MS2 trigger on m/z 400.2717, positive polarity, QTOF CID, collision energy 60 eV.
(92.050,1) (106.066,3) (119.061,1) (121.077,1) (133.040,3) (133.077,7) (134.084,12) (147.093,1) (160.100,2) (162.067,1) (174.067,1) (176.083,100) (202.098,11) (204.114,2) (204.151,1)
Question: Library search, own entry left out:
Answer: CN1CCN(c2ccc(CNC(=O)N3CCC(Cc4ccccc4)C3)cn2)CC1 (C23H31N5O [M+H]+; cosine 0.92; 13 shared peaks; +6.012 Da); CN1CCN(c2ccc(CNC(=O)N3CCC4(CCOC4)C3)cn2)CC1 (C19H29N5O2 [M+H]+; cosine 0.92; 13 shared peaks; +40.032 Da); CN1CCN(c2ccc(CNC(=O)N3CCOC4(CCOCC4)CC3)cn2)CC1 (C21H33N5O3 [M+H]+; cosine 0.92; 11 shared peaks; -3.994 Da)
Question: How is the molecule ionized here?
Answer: [M+H]+
Question: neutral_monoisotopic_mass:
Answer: 399.2634
Question: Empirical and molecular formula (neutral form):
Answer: C22H33N5O2
Question: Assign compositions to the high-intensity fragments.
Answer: 202.098 C11H12N3O+, 176.083 C9H10N3O+, 134.084 C8H10N2+, 133.077 C8H9N2+
Question: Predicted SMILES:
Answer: CCN1CCN(c2ccc(CNC(=O)N3CC4(CCC4)C4COCC43)cn2)CC1
